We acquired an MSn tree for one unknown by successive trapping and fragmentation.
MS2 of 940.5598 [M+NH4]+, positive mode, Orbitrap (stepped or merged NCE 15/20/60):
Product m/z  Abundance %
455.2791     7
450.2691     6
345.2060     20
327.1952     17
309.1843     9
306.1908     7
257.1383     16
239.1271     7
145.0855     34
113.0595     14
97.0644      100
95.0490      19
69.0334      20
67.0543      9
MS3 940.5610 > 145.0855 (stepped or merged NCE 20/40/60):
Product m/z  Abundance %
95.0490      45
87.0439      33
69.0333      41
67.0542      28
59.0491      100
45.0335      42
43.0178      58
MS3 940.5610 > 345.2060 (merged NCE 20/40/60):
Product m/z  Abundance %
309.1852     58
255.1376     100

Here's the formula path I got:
C49H82NO16+ -(C42H69NO13)-> C7H13O3+
Formula: C49H78O16
Np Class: Terpenoids > Steroids
Smiles: COC1CC(OC2C(C)OC(OC3C(C)OC(OC4CCC5(C)C(=CCC6(O)C5CC(OC(=O)C=C(C)C(C)C)C5(C)C(O)(C(C)=O)CCC65O)C4)CC3OC)CC2OC)OC(C)C1O
Name: Qingyangshengenin B
